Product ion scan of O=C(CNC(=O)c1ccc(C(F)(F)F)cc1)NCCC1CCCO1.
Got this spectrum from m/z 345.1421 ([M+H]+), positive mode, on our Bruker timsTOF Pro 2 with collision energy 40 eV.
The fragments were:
173.021 100 C8H4F3O+
116.107 12 C6H14NO+
81.070 11 C6H9+
145.027 6 C7H4F3+
79.055 3 C6H7+
99.081 3 C6H11O+
202.048 3 C9H7F3NO+
CCS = 184.2
